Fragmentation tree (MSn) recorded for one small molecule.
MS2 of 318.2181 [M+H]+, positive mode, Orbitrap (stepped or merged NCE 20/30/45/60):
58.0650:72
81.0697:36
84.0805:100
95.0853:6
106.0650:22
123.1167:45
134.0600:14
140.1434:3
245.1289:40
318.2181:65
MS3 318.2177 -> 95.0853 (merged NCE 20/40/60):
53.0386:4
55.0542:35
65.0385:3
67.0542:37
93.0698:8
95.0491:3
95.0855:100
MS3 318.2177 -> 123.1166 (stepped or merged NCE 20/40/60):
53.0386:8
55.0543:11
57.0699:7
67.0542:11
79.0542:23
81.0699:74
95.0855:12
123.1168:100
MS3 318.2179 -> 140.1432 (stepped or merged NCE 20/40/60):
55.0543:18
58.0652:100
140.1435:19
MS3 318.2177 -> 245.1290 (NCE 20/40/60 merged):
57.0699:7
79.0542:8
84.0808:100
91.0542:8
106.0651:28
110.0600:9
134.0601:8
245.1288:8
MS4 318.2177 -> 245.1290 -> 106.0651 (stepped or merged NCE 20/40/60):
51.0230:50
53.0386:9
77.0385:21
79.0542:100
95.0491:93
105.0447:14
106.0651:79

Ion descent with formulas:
C18H28N3O2+ -(C11H17N3O2)-> C7H11+
C18H28N3O2+ -(C9H13N3O2)-> C9H15+
C18H28N3O2+ -(C9H10N2O2)-> C9H18N+
C18H28N3O2+ -(C4H11N)-> C14H17N2O2+ -(C7H9NO2)-> C7H8N+
{"formula": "C18H27N3O2", "smiles": "Cc1ccc(NC(=O)C(=O)NC2CC(C)(C)NC(C)(C)C2)cc1"}
